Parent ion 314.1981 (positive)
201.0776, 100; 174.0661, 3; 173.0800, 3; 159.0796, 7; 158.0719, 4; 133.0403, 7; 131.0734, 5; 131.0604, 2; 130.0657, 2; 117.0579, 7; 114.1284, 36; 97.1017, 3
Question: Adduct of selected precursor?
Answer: [M+H]+
Question: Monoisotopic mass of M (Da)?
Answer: 313.1903
Question: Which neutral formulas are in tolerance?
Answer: C9H25ClFN9 (+0.9 ppm), C17H23N5O (+1.8 ppm), C15H28N3O2P (-3.5 ppm), C16H28ClN3O (-4.0 ppm), C16H27NO5 (+6.1 ppm); 17 CHNOPSFCl formulas within 10 ppm
Question: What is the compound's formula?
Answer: C17H23N5O
Question: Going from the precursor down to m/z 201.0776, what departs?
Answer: C7H15N
Question: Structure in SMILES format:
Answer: CCC1CCCN(C(=O)NCc2ccnc(-n3cccn3)c2)C1
Question: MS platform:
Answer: Bruker timsTOF Pro 2
Question: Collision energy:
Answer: 40 eV
Question: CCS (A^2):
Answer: 180.0
